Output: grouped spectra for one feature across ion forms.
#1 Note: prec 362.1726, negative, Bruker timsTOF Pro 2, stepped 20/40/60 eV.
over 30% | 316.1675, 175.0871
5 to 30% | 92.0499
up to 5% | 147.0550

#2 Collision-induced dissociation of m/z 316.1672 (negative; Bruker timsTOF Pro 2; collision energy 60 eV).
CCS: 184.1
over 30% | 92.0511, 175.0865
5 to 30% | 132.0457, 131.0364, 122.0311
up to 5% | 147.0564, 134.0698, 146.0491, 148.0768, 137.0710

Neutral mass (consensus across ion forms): 317.1744 from 362.1726 as [M+HCOO]-; 317.1745 from 316.1672 as [M-H]-
What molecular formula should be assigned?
C17H23N3O3
Fragment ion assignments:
from the [M-H]- precursor, 175.0865 C10H11N2O-; 147.0564 C8H7N2O-; 132.0457 C8H6NO-; 131.0364 C8H5NO-; 92.0511 C6H6N-
What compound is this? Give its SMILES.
O=C(CN1CCCC(O)C1)Nc1cccc(C(=O)NC2CC2)c1
Structure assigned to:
N-cyclopropyl-3-[2-(3-hydroxypiperidin-1-yl)acetamido]benzamide
